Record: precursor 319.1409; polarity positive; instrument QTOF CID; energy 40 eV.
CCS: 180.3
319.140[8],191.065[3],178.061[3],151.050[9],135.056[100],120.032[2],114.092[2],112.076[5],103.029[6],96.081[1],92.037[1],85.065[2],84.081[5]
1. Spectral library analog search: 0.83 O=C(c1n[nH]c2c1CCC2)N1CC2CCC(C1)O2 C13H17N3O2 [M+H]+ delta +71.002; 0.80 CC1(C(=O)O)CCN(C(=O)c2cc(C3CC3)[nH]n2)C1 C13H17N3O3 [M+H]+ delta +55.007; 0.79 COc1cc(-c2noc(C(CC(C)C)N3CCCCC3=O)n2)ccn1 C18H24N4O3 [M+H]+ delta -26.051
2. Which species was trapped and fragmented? [M+H]+
3. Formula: C15H18N4O4
4. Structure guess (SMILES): COc1cc(-c2noc(CN3CCCCC(O)C3=O)n2)ccn1
